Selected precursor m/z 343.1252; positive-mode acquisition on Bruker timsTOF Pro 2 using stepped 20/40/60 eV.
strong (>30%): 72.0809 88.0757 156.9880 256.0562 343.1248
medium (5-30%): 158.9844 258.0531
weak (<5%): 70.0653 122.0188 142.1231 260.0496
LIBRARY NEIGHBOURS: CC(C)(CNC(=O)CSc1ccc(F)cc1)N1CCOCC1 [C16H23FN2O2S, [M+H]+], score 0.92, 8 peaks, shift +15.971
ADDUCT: [M+H]+
FORMULA: C16H23ClN2O2S
FRAGMENTS: 256.0562 C12H15ClNOS+, 156.9880 C7H6ClS+, 88.0757 C4H10NO+, 72.0809 C4H10N+, 70.0653 C4H8N+
NEUTRAL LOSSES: C4H9NO (morpholine) to 256.0562
GROUPS: amide; tertiary amine; thioether; benzene ring; morpholine; aryl chloride
SMILES: CC(C)(CNC(=O)CSc1ccc(Cl)cc1)N1CCOCC1
NAME: 2-[(4-chlorophenyl)sulfanyl]-N-[2-methyl-2-(morpholin-4-yl)propyl]acetamide
